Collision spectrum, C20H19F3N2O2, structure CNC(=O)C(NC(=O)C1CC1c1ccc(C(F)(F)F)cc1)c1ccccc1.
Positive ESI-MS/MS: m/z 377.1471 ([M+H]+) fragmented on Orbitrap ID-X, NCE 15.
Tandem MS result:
318.1121 = 100 | 106.0655 = 44 | 346.1070 = 36 | 377.1495 = 6 | 213.0542 = 3 | 165.1031 = 2
